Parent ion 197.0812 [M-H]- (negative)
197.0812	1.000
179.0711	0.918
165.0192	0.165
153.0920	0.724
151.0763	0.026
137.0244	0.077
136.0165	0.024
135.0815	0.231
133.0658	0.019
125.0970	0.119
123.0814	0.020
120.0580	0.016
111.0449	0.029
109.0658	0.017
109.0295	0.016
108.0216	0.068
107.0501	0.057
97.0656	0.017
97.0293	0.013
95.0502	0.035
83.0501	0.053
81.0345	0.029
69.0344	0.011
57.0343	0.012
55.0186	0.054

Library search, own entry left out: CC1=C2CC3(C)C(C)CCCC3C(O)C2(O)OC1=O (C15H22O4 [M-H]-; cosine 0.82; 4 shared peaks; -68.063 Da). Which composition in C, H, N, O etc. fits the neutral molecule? C10H14O4. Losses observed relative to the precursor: H2O (water) to 179.0711, CO2 (carbon dioxide) to 153.0920. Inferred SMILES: C(CCC(=O)O)CC1=C(C)C(=O)OC1. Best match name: 5-(4-methyl-5-oxo-2H-furan-3-yl)pentanoic acid. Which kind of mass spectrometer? Orbitrap ID-X, MSn scans merged into one pseudo-MS2. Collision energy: stepped or merged NCE 20/30/40/60.
